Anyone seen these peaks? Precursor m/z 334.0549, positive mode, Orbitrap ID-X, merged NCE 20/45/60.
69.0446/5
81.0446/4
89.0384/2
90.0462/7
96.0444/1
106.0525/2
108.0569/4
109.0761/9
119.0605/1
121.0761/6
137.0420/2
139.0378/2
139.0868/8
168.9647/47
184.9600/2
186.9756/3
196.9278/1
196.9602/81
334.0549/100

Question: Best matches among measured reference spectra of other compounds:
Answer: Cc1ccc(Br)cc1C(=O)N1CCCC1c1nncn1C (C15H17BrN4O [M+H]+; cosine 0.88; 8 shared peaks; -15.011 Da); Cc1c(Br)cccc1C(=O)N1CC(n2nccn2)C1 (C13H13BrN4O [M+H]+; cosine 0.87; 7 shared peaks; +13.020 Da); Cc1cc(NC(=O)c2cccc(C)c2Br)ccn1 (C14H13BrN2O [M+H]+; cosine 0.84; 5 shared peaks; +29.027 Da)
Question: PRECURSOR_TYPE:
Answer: [M+H]+
Question: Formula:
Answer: C15H16BrN3O
Question: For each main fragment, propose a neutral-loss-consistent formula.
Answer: 196.9602 C8H6BrO+; 168.9647 C7H6Br+; 121.0761 C7H9N2+; 109.0761 C6H9N2+; 90.0462 C7H6+
Question: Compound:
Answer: 1-{[1-(3-bromo-2-methylbenzoyl)azetidin-3-yl]methyl}-1H-imidazole
Question: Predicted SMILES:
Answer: c1ccc(C(=O)N2CC(Cn3ccnc3)C2)c(C)c1Br
